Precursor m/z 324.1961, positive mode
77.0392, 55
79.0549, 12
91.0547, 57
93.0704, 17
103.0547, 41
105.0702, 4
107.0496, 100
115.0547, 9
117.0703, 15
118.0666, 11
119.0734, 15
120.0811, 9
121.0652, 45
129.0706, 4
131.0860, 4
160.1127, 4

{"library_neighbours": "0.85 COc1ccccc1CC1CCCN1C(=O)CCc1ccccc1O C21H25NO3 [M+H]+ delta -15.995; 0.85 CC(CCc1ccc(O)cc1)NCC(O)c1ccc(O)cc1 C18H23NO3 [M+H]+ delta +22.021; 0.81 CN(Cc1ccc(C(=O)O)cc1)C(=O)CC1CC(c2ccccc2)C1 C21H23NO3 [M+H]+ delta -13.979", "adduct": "[M+H]+", "formula": "C21H25NO2", "fragments": "121.0652 C8H9O+; 119.0734 C8H9N+; 117.0703 C9H9+; 107.0496 C7H7O+; 103.0547 C8H7+; 93.0704 C7H9+; 91.0547 C7H7+; 77.0392 C6H5+", "groups": "amide; phenol; benzene ring; pyrrolidine", "smiles": "CC1(C)CN(C(=O)CCc2cccc(O)c2)CC1c1ccccc1", "instrument": "Bruker timsTOF Pro 2", "collision_energy": "60 eV", "ccs": "183.0"}
